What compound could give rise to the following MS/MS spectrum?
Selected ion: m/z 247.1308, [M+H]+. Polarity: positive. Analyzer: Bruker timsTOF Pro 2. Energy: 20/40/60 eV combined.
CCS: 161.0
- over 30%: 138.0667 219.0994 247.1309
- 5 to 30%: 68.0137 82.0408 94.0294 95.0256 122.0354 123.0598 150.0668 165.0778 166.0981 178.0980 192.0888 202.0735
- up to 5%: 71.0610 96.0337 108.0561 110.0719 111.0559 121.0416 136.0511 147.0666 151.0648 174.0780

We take [M+H]+, so the intact neutral weighs 247.1308 - 1.0073 = 246.1235 Da.
A 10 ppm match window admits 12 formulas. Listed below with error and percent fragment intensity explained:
C13H17F3O +1.5 ppm, 39%
C8H15FN6O2 -2.1 ppm, 76%
C11H14N6O +2.5 ppm, 93%
C9H19N4O2P -4.2 ppm, 44%
C11H22N2S2 +4.4 ppm, 42%
Of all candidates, C11H14N6O explains the product ions best (+2.5 ppm, RDBE 8).
Breaking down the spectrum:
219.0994 C9H11N6O+, loss of ethylene (C2H4)
178.0980 C9H12N3O+, loss of C2H3N3
166.0981 C8H12N3O+, loss of C3H3N3
150.0668 C7H8N3O+, loss of C4H7N3
138.0667 C6H8N3O+, loss of C5H7N3
94.0294 C5H4NO+, loss of C6H11N5
82.0408 C3H4N3+, loss of C8H11N3O
Parts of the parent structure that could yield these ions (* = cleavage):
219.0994 *Oc1cc(N2CCn3cnnc3C2)ncn1
178.0980 *CCN(C*)c1cc(OCC)ncn1
138.0667 *N(*)c1cc(OCC)ncn1
The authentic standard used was 4-ethoxy-6-{5H,6H,7H,8H-[1,2,4]triazolo[4,3-a]pyrazin-7-yl}pyrimidine, C11H14N6O, SMILES CCOc1cc(N2CCn3cnnc3C2)ncn1.
